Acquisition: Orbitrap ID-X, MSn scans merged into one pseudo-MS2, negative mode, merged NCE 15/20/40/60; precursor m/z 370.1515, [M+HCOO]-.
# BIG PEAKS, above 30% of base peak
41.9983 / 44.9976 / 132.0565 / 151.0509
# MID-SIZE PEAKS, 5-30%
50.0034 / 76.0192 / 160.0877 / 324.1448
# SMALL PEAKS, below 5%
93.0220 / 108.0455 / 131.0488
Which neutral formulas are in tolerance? C14H23ClF3N3 (+0.1 ppm), C12H20ClN9 (+0.9 ppm), C17H19N5O2 (-1.8 ppm), C14H25F2NO3S (+3.0 ppm); 16 CHNOPSFCl formulas within 5 ppm. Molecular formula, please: C17H19N5O2. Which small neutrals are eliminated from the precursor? CH2O2 (formic acid from the adduct) to 324.1448. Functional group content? amide; methoxy; pyridine; imidazole. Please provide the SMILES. CCn1c(CCNC(=O)c2ccc(OC)nc2)nc2cccnc21.
